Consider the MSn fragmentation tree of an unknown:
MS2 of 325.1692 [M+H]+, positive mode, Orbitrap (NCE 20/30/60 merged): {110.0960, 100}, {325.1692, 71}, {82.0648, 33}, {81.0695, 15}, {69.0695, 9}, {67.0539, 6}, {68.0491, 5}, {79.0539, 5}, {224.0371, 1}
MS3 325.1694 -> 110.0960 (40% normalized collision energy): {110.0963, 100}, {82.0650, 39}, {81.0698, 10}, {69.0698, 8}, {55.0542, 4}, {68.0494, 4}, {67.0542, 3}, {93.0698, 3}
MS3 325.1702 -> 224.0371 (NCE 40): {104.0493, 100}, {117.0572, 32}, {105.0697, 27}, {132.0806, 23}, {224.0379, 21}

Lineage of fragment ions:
C15H25N4O2S+ -(C8H13N3O2S)-> C7H12N+
C15H25N4O2S+ -(C7H17)-> C8H8N4O2S+
FORMULA: C15H24N4O2S
SMILES: O=S(=O)(NC1CCNC12CCC2)c1ccnn1CC1CCC1
